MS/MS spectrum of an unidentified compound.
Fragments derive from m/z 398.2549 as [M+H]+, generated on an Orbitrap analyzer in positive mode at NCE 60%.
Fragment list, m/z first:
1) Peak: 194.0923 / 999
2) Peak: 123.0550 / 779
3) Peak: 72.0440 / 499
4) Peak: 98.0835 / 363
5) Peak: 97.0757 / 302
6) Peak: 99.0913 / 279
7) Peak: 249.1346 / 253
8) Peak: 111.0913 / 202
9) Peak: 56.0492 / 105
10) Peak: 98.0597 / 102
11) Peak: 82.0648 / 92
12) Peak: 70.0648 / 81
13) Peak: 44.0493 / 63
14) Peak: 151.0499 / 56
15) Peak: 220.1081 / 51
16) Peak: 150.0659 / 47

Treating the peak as [M+H]+ leaves a neutral of 398.2549 - 1.0073 = 397.2476 Da.
18 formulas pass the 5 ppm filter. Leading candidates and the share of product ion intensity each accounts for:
C22H31N5O2 -0.4 ppm, 100%
C14H33ClFN9O -1.1 ppm, 81%
C19H32FN5O3 -3.3 ppm, 100%
C20H36N3O3P -4.5 ppm, 100%
C21H36ClN3O2 -5.0 ppm, 93%
Tied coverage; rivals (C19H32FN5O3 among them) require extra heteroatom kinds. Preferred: C22H31N5O2, -0.4 ppm, RDBE 10.
Key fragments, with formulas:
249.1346 C12H17N4O2+, loss of C10H15N
194.0923 C9H12N3O2+, loss of C13H20N2
123.0550 C6H7N2O+, loss of C16H25N3O
111.0913 C6H11N2+, loss of C16H21N3O2
99.0913 C5H11N2+, loss of C17H21N3O2
98.0835 C5H10N2+, loss of C17H22N3O2
97.0757 C5H9N2+, loss of C17H23N3O2
72.0440 C3H6NO+, loss of C19H26N4O
56.0492 C3H6N+, loss of C19H26N4O2
Substructure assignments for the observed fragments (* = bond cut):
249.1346 *C(=O)Cn1nc(C(=O)N2CCN(C)CC2)cc1C
99.0913 *N1CCN(C)CC1
98.0835 *N1CCN(C)CC1
97.0757 *N1CCN(C)CC1
In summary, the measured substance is n1(CC(=O)N(CCCC)c2ccccc2)nc(C(=O)N2CCN(C)CC2)cc1C, of composition C22H31N5O2.
